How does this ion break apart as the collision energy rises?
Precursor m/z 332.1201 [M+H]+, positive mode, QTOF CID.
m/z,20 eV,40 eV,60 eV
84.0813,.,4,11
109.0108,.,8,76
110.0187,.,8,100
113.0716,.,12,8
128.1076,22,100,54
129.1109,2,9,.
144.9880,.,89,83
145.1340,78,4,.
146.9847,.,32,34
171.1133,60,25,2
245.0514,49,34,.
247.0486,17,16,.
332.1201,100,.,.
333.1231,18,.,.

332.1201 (C14H23ClN3O2S+) rules the low-energy spectrum, and 110.0187 (C6H6S+) rules the high-energy one.
{"formula": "C14H22ClN3O2S", "smiles": "c1(CCNC(=O)NC(C)CN2CCOCC2)ccc(Cl)s1"}
